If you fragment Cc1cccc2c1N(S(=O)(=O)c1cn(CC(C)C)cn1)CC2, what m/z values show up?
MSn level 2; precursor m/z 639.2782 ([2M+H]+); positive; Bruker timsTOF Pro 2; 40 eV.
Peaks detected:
(189.070,6)
(171.058,3) [C7H11N2OS+]
(133.089,100) [C9H11N+]
(132.081,8) [C9H10N+]
CCS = 246.2
